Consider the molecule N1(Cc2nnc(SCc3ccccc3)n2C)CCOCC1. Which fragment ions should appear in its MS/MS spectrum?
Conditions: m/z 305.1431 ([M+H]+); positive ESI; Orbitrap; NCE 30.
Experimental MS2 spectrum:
peak 100.0765 100
peak 91.0549 68
peak 218.0771 7
